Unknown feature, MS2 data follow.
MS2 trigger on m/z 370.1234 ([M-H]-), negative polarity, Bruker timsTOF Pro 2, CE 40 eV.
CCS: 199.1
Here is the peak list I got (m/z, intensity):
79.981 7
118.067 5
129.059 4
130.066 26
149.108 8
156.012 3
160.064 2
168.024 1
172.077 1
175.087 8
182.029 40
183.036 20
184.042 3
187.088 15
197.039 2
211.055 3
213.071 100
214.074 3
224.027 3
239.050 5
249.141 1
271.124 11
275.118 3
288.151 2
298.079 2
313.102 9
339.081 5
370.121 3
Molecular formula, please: C19H21N3O3S. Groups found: amide; sulfonamide; benzene ring; indole. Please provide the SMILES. Cc1ccc2cc(C(=O)N(C)C(C)c3cccc(S(N)(=O)=O)c3)[nH]c2c1.
